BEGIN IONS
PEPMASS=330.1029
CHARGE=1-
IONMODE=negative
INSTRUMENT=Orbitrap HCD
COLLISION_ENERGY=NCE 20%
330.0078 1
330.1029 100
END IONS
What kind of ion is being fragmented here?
[M-H]-
From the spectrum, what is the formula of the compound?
C15H17N5O2S
